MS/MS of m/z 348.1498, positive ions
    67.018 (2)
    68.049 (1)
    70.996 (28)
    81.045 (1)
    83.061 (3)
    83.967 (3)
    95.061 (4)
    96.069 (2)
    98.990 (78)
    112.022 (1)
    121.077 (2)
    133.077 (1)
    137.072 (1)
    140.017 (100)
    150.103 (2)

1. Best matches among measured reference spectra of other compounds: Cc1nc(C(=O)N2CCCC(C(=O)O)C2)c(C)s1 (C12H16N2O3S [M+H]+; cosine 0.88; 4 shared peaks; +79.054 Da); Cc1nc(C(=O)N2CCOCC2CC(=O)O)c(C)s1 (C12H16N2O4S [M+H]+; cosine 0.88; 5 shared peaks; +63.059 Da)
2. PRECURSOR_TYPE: [M+H]+
3. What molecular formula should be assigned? C16H21N5O2S
4. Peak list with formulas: 140.017 C6H6NOS+, 95.061 C5H7N2+, 83.061 C4H7N2+
5. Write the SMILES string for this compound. Cc1nsc(C)c1C(=O)NC1CCC(=O)N(C)C1c1ccnn1C
6. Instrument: Bruker timsTOF Pro 2
7. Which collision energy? 60 eV
8. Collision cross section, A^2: 186.5
